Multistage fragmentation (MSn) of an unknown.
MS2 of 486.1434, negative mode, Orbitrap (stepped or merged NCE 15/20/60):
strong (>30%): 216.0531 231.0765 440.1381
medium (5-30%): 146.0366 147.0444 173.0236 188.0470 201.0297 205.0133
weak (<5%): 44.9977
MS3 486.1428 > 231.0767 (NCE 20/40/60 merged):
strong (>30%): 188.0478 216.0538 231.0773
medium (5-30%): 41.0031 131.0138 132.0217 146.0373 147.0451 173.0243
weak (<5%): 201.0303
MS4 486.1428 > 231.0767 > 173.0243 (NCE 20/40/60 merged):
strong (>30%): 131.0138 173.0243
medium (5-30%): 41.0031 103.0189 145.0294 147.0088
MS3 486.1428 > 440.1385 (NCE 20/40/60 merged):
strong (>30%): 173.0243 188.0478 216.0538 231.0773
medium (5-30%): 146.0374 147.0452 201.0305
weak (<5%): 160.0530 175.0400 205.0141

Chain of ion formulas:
C24H25ClN3O6- -(C12H14ClNO3)-> C12H11N2O3- -(C2H6N2)-> C10H5O3-
C24H25ClN3O6- -(CH2O2)-> C23H23ClN3O4-
Anyone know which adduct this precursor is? [M+HCOO]-. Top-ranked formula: C23H24ClN3O4. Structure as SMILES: COc1ccc(-c2ccc(=O)n(CCCC(=O)Nc3cccc(Cl)c3C)n2)cc1OC.
